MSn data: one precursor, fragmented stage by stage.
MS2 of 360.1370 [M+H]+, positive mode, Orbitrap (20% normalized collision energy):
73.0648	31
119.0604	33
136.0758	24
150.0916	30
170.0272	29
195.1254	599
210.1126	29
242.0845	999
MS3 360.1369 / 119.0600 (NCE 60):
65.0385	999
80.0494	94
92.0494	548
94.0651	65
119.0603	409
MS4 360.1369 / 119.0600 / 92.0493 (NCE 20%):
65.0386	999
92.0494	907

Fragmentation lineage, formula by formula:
C18H22N3O3S+, minus C11H15NO3S gives C7H7N2+, minus CHN gives C6H6N+
Q: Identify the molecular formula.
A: C18H21N3O3S
Q: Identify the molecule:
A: Rabeprazole
Q: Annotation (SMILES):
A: COCCCOc1ccnc(C[S+]([O-])c2nc3ccccc3[nH]2)c1C
